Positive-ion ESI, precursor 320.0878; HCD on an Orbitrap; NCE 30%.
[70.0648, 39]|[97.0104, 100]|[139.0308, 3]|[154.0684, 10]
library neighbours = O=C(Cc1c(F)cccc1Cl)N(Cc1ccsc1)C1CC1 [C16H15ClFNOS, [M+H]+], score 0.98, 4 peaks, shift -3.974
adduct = [M+H]+
neutral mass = 319.0798
candidate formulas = C14H13N3O6 (+0.3 ppm), C17H18ClNOS (+2.4 ppm), C9H13F4N3O5 (+4.4 ppm); 34 CHNOPSFCl formulas within 5 ppm
formula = C17H18ClNOS
fragments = 154.0684 C8H12NS+, 97.0104 C5H5S+, 70.0648 C4H8N+
smiles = O=C(CCc1cccc(Cl)c1)N(Cc1ccsc1)C1CC1
